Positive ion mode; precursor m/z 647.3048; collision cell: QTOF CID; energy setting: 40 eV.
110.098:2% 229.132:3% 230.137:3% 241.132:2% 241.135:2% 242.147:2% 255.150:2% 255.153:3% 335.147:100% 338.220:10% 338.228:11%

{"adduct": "[2M+Na]+", "formula": "C17H20N4O2", "smiles": "Cc1cc(O)ccc1C(=O)NCc1nnc(C2CC2)n1C1CC1"}
